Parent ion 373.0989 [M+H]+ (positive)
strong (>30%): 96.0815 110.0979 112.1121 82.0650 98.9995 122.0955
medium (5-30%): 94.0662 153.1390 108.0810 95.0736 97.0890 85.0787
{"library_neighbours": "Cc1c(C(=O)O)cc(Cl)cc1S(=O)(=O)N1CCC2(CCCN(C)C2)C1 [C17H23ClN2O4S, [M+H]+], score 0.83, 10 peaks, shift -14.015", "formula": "C16H21ClN2O4S", "smiles": "CN1CCCC2(CCN(S(=O)(=O)c3ccc(C(=O)O)cc3Cl)C2)C1", "instrument": "Bruker timsTOF Pro 2", "collision_energy": "60 eV", "ccs": "182.1"}
